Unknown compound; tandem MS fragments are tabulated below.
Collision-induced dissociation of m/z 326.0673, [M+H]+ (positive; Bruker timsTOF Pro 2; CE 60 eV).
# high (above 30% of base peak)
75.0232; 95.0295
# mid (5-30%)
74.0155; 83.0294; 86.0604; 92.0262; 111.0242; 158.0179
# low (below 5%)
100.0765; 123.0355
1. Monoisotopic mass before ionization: 325.0596
2. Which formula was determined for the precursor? C12H15F3NO4S+
3. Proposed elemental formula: C12H14F3NO4S
4. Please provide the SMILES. CC1COCCN1S(=O)(=O)c1ccccc1OC(F)(F)F
